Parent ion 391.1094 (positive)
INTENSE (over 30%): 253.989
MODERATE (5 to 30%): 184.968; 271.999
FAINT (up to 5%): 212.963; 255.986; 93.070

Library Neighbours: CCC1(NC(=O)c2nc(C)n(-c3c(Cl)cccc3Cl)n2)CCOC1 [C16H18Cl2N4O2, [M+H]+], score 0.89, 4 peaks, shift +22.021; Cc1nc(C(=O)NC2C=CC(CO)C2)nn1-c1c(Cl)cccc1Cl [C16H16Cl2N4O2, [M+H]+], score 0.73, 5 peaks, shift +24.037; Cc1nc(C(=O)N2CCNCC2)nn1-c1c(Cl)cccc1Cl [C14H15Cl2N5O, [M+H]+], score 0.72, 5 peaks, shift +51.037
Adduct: [M+H]+
Formula: C19H20Cl2N4O
Precursor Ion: C19H21Cl2N4O+
Smiles: Cc1nc(C(=O)N2CC(C3CC3)C2C2CC2)nn1-c1c(Cl)cccc1Cl
Instrument: Bruker timsTOF Pro 2
Collision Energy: 40 eV
Ccs: 191.1
